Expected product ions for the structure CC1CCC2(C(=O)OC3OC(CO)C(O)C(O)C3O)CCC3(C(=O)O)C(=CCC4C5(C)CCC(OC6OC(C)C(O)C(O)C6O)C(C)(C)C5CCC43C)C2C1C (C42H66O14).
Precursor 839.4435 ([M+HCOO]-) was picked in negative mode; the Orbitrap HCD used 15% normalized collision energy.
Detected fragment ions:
59.013 (18), 71.014 (15), 89.024 (42), 101.024 (59), 113.024 (33), 119.035 (50), 143.035 (20), 161.045 (41), 179.056 (72), 260.053 (56), 261.055 (19), 587.395 (100), 749.447 (12), 793.435 (21)
